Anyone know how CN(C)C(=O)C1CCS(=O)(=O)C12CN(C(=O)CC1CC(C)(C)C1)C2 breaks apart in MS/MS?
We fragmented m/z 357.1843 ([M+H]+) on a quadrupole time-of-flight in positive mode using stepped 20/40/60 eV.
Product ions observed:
HIGH (>30%) at m/z 357.1848 [C17H29N2O4S+]; 215.0858.
MID (5-30%) at m/z 122.0610 [C7H8NO+]; 233.0962; 167.1188 [C9H15N2O+]; 188.0382 [C7H10NO3S+]; 123.0709; 170.0279 [C7H8NO2S+]; 108.0454 [C6H6NO+]; 292.2145 [C17H28N2O2+]; 312.1271 [C15H22NO4S+]; 94.0657 [C6H8N+]; 291.2077 [C17H27N2O2+]; 216.0767; 277.1918 [C16H25N2O2+].
